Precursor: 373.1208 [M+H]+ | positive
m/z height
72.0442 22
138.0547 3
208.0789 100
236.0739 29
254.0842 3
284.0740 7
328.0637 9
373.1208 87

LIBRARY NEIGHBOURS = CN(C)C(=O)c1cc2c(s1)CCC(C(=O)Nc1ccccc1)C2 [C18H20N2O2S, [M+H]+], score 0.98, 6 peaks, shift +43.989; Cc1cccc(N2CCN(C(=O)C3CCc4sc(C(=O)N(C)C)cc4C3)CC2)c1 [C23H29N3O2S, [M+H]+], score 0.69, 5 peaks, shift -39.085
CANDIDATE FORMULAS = C11H24N4O6S2 (-0.5 ppm), C14H20F4N2O3S (+1.2 ppm), C12H17FN8O3S (+1.8 ppm), C19H20N2O4S (-2.3 ppm), C9H16ClF3N10O (-3.7 ppm); 67 CHNOPSFCl formulas within 5 ppm
FORMULA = C19H20N2O4S
FRAGMENTS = 236.0739 C12H14NO2S+, 208.0789 C11H14NOS+, 72.0442 C3H6NO+
NAME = N5-(2H-1,3-BENZODIOXOL-5-YL)-N2,N2-DIMETHYL-4,5,6,7-TETRAHYDRO-1-BENZOTHIOPHENE-2,5-DICARBOXAMIDE
SMILES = s1c(C(=O)N(C)C)cc2c1CCC(C(=O)Nc1ccc3c(c1)OCO3)C2
INSTRUMENT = Orbitrap ID-X
COLLISION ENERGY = NCE 20%
